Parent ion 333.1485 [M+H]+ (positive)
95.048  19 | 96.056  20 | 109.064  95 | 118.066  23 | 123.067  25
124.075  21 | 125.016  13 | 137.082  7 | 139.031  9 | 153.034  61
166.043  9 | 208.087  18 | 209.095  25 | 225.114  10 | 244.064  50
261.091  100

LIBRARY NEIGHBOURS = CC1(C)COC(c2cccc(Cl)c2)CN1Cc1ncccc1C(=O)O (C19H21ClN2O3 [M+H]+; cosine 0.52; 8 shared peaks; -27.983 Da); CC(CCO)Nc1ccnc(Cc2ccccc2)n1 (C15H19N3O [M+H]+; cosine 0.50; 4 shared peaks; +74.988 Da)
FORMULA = C17H21ClN4O
PRECURSOR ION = C17H22ClN4O+
SMILES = C(c1nccc(N)n1)N1CC(c2ccccc2Cl)OCC1(C)C
INSTRUMENT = Bruker timsTOF Pro 2
COLLISION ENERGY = 40 eV
CCS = 177.1
